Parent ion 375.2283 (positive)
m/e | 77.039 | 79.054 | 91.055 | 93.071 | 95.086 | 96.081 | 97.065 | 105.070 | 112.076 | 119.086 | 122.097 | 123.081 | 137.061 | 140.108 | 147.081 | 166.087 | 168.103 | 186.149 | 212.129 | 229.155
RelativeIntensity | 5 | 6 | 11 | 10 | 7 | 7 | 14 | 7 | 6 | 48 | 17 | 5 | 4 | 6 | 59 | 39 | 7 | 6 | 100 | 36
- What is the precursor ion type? [M+H]+
- What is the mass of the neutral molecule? 374.2206
- Possible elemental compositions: C21H30N2O4 (+1.2 ppm), C19H32F2N2OS (+1.8 ppm), C19H35FN2S2 (-4.1 ppm), C19H29F3N2O2 (+7.8 ppm), C24H32ClF (+9.0 ppm); 42 CHNOPSFCl formulas within 10 ppm
- Deduce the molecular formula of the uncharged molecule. C21H30N2O4
- Predicted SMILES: CCOC1CC(O)C12CCN(C(=O)NC1COc3c1ccc(C)c3C)CC2
- Instrument: Bruker timsTOF Pro 2
- Collision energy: 20/40/60 eV combined
- CCS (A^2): 195.3
